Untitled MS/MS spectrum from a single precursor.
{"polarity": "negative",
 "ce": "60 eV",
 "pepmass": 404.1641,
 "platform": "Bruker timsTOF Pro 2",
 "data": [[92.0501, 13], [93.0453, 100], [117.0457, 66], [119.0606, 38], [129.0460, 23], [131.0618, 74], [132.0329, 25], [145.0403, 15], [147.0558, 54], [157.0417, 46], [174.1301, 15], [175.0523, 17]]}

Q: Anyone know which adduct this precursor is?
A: [M-H]-
Q: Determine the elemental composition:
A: C23H23N3O4
Q: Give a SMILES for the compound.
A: c1cc(N2CCC(C(=O)OCc3cc(=O)n4ccccc4n3)C2=O)ccc1C(C)C
